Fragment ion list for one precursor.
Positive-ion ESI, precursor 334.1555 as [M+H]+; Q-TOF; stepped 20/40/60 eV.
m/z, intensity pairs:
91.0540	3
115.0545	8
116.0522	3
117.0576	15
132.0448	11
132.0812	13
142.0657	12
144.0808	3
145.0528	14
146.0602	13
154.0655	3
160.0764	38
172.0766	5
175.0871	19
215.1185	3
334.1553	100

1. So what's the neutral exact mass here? 333.1477
2. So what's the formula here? C20H19N3O2
3. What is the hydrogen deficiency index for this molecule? 13
4. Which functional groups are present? lactam, tertiary amine, nitrile, benzene ring, pyrrolidine
5. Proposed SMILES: N#Cc1ccccc1OCCN1CCC2(C1)C(=O)Nc1ccccc12
6. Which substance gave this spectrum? 2-(2-{2-oxo-1,2-dihydrospiro[indole-3,3'-pyrrolidin]-1'-yl}ethoxy)benzonitrile
